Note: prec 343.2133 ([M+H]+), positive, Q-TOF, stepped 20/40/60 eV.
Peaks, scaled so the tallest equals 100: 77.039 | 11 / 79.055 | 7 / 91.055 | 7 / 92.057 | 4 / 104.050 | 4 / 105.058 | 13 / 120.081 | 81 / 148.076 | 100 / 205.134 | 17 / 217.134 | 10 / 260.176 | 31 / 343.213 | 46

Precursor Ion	C19H27N4O2+
Fragments	260.176 C15H22N3O+, 205.134 C12H17N2O+, 148.076 C9H10NO+, 120.081 C8H10N+, 105.058 C7H7N+
Formula	C19H26N4O2
Smiles	Cc1cc(CN2CCCN(C(=O)c3cccc(N(C)C)c3)CC2)no1
